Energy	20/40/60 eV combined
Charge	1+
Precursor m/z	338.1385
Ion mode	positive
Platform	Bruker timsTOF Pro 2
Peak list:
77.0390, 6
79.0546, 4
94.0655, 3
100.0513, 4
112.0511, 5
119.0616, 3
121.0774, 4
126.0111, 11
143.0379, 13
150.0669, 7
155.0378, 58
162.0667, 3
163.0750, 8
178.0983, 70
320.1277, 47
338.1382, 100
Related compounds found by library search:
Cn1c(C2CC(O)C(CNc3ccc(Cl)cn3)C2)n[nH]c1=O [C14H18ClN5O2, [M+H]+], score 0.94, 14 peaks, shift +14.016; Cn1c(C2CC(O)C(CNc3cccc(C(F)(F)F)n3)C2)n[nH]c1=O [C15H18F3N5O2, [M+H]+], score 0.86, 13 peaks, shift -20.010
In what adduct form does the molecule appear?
[M+H]+
Which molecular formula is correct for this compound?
C15H20ClN5O2
Report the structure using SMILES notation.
Cc1ccnc(NCC2CC(c3n[nH]c(=O)n3C)CC2O)c1Cl
